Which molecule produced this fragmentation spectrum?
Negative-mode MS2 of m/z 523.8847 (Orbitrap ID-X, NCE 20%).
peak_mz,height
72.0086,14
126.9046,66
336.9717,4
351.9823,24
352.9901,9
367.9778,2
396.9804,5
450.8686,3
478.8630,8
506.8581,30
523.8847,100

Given [M-H]-, one obtains M = 523.8847 + 1.0073 = 524.8920 Da.
Elemental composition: C15H13I2NO4, -2.7 ppm, RDBE 9.
The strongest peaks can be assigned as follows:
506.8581 C15H9I2O4-, loss of ammonia (H3N)
478.8630 C14H9I2O3-, loss of CH3NO
396.9804 C15H12INO4-, loss of an iodine radical (I)
352.9901 C14H12INO2-, loss of CIO2
351.9823 C14H11INO2-, loss of CHIO2
336.9717 C14H10IO2-, loss of CH2INO2
126.9046 I-, loss of C15H12INO4; iodide
72.0086 C2H2NO2-, loss of C13H10I2O2
Likely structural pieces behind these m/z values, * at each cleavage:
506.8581 *C(Cc1ccc(Oc2ccc(O)c(I)c2)c(I)c1)C(=O)O
72.0086 *C(N)C(=O)O
Biosynthetic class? Amino acids and Peptides / Small peptides
Confirmed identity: 3,3'-Diiodo-L-thyronine, C15H13I2NO4, c1(I)cc(CC(N)C(=O)O)ccc1Oc1ccc(O)c(I)c1
